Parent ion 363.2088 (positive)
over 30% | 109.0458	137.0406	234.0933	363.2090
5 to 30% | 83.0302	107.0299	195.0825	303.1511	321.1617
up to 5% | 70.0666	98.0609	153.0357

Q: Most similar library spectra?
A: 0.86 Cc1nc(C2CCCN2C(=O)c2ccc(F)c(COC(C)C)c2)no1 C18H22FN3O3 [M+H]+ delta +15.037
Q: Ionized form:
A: [M+H]+
Q: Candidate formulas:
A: C11H29F2N6O3P (+2.3 ppm), C10H28F2N8O2S (-2.4 ppm), C20H27FN2O3 (+2.6 ppm); 41 CHNOPSFCl formulas within 10 ppm
Q: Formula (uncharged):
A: C20H27FN2O3
Q: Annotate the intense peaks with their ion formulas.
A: 234.0933 C13H13FNO2+, 137.0406 C8H6FO+, 109.0458 C7H6F+
Q: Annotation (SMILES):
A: CC(C)OCc1cc(C(=O)N2CCC(C(=O)N3CCCC3)C2)ccc1F
Q: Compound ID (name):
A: 1-{4-fluoro-3-[(propan-2-yloxy)methyl]benzoyl}-3-(pyrrolidine-1-carbonyl)pyrrolidine
Q: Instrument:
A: Bruker timsTOF Pro 2
Q: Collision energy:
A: stepped 20/40/60 eV
Q: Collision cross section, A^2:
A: 193.0
